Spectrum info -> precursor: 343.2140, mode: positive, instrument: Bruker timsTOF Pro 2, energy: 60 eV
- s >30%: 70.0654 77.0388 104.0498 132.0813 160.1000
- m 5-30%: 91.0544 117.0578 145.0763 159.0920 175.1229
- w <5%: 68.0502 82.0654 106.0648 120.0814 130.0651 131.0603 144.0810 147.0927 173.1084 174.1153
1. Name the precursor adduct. [M+H]+
2. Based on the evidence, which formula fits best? C19H26N4O2
3. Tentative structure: Cc1noc(C)c1CNC(=O)CCN1CCN(c2ccccc2)CC1
